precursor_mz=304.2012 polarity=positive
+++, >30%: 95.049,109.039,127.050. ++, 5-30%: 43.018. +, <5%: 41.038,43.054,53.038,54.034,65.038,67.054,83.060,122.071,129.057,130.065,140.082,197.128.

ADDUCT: [M+H]+
NEUTRAL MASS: 303.1947
FORMULA: C17H25N3O2
FRAGMENTS: 109.039 C5H5N2O+, 95.049 C6H7O+, 43.018 C2H3O+
SMILES: CCC(CC)n1nc(C(=O)N(C)Cc2ccc(C)o2)cc1C
INSTRUMENT: Orbitrap ID-X
COLLISION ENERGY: NCE 60%
